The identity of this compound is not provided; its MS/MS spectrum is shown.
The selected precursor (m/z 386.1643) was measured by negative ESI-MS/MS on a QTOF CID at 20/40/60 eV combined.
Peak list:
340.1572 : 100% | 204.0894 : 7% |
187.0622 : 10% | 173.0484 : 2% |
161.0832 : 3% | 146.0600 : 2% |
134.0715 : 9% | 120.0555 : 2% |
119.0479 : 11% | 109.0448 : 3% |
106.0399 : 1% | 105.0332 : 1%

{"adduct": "[M+HCOO]-", "formula": "C18H20FN5O", "smiles": "Cc1cc(F)ccc1C(C)NC(=O)c1cn(C)nc1-c1cnn(C)c1"}
